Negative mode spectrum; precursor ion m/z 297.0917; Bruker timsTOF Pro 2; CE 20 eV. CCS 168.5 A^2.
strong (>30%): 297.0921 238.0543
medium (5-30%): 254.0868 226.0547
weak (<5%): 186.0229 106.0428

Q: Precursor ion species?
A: [M-H]-
Q: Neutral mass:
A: 298.0987
Q: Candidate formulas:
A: C13H18N2O4S (+0.8 ppm), C10H17ClF2N4O2 (-6.2 ppm), C15H16F2O4 (-9.0 ppm); 46 CHNOPSFCl formulas within 10 ppm
Q: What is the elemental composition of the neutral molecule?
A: C13H18N2O4S
Q: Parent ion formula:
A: C13H17N2O4S-
Q: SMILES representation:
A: COc1ccc(S(=O)(=O)NC2(CC(N)=O)CCC2)cc1
